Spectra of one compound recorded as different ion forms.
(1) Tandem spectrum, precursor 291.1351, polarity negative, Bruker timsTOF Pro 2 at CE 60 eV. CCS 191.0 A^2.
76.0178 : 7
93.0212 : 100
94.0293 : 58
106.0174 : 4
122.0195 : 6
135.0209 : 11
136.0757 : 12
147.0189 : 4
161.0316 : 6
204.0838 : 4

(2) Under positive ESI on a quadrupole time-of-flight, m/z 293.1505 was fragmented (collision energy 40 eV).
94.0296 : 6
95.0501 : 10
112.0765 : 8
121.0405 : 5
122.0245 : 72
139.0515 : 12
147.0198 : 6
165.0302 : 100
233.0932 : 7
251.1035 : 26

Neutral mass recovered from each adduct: 292.1424 from 291.1351 as [M-H]-; 292.1432 from 293.1505 as [M+H]+.
FORMULA	C15H20N2O4
FRAGMENTS	from the [M+H]+ precursor, 251.1035 C12H15N2O4+; 139.0515 C6H7N2O2+; 122.0245 C6H4NO2+; 112.0765 C6H10NO+; 95.0501 C6H7O+
SMILES	CC(C)Oc1ccc(C(=O)NC2CCCC2C(=O)O)cn1
